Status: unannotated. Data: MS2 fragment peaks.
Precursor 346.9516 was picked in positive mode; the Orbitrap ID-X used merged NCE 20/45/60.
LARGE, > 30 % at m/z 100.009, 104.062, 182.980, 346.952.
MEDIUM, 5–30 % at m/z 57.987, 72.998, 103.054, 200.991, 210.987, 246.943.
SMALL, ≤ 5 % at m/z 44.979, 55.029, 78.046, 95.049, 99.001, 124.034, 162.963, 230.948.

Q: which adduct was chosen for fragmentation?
[M+H]+
Give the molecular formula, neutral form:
C11H11BrN2O2S2
SMILES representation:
Cc1cc(S(=O)(=O)Nc2nccs2)c(C)cc1Br
